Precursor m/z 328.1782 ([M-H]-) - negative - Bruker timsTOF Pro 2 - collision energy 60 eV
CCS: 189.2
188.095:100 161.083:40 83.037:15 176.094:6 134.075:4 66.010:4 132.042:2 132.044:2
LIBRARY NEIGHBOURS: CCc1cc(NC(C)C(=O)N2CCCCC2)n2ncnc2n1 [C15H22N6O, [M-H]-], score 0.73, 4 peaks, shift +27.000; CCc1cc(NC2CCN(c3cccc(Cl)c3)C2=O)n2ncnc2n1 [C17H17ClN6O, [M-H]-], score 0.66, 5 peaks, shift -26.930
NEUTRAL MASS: 329.1852
FORMULA: C17H23N5O2
SMILES: C(=O)(O)C12CCCCC1CN(c1cc(CCC)nc3ncnn13)C2
NAME: rac-(3aR,7aR)-2-{5-propyl-[1,2,4]triazolo[1,5-a]pyrimidin-7-yl}-octahydro-1H-isoindole-3a-carboxylic acid
